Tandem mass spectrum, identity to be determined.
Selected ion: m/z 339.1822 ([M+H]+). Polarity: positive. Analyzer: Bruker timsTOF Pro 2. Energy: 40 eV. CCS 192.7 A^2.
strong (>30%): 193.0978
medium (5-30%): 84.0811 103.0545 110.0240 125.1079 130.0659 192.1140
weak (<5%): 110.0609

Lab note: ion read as [M+H]+, so M = 339.1822 - 1.0073 = 338.1749 Da.
Taking C19H22N4O2 from the 39 candidates at 10 ppm (+1.9 ppm error, RDBE 11).
Subformula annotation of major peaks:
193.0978 C10H13N2O2+, loss of C9H10N2
192.1140 C10H14N3O+, loss of C9H9NO
130.0659 C9H8N+, loss of C10H15N3O2
125.1079 C7H13N2+, loss of C12H10N2O2
103.0545 C8H7+, loss of C11H16N4O2
Substructures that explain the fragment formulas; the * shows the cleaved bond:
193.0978 *C(=O)c1c(C)nc(C(C)(C)C)[nH]c1=O
130.0659 *C(C)c1cccc(C#N)c1
103.0545 *c1cccc(C(*)C)c1
Identified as Cc1nc(C(C)(C)C)[nH]c(=O)c1C(=O)NC(C)c1cccc(C#N)c1 (molecular formula C19H22N4O2).
